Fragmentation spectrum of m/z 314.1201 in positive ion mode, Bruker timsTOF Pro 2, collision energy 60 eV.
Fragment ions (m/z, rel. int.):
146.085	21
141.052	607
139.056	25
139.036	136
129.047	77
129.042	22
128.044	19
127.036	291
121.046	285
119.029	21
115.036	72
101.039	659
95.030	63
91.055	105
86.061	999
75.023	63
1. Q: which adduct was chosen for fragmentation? [M+H]+
2. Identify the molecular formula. C15H17F2NO4
3. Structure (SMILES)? O=C(O)CC1COCCN1C(=O)CCc1cccc(F)c1F
